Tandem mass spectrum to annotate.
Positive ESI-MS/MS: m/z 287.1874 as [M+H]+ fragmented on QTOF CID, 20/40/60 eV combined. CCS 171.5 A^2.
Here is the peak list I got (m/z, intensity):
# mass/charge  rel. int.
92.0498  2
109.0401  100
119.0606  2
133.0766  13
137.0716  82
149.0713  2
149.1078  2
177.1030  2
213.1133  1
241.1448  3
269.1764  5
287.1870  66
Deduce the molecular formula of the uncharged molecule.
C16H22N4O
Which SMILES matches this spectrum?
CCN(C)c1ccccc1NC(=O)c1cc(C)nn1CC
